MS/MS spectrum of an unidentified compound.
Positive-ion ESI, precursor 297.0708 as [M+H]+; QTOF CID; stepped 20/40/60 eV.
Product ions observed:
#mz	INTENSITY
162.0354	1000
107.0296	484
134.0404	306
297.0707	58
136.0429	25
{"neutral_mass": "296.0631", "precursor_ion": "C13H14FN2O3S+", "fragments": "162.0354 C9H5FNO+; 134.0404 C8H5FN+", "formula": "C13H13FN2O3S", "rdbe": "8", "groups": "amide; sulfone; benzene ring; indole; aryl fluoride", "smiles": "Fc1cccc2[nH]c(C(=O)N3CC(S(C)(=O)=O)C3)cc12", "name": "4-fluoro-2-(3-methanesulfonylazetidine-1-carbonyl)-1H-indole"}
